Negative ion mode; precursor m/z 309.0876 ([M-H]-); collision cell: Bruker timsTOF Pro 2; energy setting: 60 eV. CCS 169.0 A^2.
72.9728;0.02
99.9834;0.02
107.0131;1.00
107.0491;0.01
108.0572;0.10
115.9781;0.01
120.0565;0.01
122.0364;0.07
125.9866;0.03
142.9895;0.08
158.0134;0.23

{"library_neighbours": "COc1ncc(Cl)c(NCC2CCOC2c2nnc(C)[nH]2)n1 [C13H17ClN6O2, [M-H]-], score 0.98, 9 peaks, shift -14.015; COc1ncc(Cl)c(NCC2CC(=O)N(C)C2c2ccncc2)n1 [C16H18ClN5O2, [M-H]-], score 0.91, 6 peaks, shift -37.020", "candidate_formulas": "C12H15ClN6O2 (+1.2 ppm), C11H15N6O3P (+1.8 ppm), C17H20ClFS (-3.1 ppm), C20H13F3 (-6.6 ppm), C11H16F2N2O6 (-8.9 ppm); 59 CHNOPSFCl formulas within 10 ppm", "formula": "C12H15ClN6O2", "fragments": "158.0134 C5H5ClN3O-; 122.0364 C5H4N3O-; 108.0572 C5H6N3-", "smiles": "COc1ncc(Cl)c(NCC2CCOC2c2ncn[nH]2)n1", "name": "5-chloro-2-methoxy-N-{[(2S,3S)-2-(1H-1,2,4-triazol-5-yl)oxolan-3-yl]methyl}pyrimidin-4-amine"}
